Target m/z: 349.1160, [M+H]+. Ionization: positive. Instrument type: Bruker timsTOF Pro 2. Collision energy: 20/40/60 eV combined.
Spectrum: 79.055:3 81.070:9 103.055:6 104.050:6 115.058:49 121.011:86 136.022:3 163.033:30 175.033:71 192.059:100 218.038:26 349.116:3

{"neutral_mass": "348.1079", "precursor_ion": "C16H21N4OS2+", "fragments": "192.059 C9H10N3S+, 175.033 C9H7N2S+, 115.058 C6H11S+", "formula": "C16H20N4OS2", "rdbe": "9", "groups": "urea; thioether; benzene ring", "smiles": "CC1(CNC(=O)NCc2nnc(-c3ccccc3)s2)CCCS1"}
